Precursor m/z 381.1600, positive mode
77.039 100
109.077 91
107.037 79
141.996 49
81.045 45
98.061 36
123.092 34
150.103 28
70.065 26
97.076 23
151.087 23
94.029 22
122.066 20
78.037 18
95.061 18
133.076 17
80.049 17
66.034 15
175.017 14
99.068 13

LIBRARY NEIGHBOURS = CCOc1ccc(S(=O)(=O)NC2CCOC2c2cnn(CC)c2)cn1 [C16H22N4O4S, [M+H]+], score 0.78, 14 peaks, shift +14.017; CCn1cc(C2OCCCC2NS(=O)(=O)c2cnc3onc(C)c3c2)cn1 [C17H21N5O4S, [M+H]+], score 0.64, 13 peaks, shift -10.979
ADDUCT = [M+H]+
FORMULA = C17H24N4O4S
SMILES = CCOc1ccc(S(=O)(=O)NC2CCCOC2c2cnn(CC)c2)cn1
INSTRUMENT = Bruker timsTOF Pro 2
COLLISION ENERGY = 60 eV
CCS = 191.6
